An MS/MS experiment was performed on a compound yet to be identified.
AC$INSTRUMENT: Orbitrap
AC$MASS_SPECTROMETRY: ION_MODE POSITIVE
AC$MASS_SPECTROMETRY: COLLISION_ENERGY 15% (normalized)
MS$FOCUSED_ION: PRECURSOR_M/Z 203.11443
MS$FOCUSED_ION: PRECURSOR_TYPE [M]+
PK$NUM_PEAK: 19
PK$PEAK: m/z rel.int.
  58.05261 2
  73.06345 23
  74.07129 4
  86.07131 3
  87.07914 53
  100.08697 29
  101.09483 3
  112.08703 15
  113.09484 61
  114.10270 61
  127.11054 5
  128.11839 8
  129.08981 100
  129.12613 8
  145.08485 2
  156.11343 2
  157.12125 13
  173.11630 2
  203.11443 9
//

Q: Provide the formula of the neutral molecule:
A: C7H15N4O3+
Q: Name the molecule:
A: (+)-Dinotefuran
Q: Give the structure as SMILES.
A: O1CCC(CNC(=NC)N[N+](=O)O)C1
